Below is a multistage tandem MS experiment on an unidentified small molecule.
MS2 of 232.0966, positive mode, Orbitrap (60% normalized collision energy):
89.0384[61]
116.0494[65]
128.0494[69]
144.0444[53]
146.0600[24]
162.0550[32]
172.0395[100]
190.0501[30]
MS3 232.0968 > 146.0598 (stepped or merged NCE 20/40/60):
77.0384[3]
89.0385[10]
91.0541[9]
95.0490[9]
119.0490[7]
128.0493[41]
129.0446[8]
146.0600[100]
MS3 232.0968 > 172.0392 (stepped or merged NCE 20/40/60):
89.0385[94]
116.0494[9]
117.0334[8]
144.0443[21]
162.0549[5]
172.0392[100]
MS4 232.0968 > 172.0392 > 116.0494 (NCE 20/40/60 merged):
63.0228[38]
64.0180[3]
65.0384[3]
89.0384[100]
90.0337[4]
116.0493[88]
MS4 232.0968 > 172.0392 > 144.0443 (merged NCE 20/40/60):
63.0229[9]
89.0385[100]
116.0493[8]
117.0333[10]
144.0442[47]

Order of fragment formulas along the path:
C13H14NO3+ -(C4H6O2)-> C9H8NO+
C13H14NO3+ -(C3H8O)-> C10H6NO2+ -(C2O2)-> C8H6N+
C13H14NO3+ -(C3H8O)-> C10H6NO2+ -(CO)-> C9H6NO+
Q: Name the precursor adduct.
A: [M+H]+
Q: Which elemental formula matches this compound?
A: C13H13NO3
Q: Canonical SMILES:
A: CC(C)n1cc(C(=O)O)c2ccccc2c1=O
